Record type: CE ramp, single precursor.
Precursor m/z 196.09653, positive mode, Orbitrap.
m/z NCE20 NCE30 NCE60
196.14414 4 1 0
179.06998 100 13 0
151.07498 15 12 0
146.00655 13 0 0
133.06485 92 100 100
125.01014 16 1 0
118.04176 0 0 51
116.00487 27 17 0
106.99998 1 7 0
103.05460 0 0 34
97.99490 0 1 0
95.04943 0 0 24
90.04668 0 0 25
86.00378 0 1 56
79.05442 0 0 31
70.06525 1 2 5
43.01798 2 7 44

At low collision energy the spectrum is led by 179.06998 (C10H11O3+); at high energy, 133.06485 (C9H9O+) takes over.
{"adduct": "[M+H]+", "formula": "C10H13NO3", "smiles": "COc1ccc(C(C)(N)C(=O)O)cc1"}
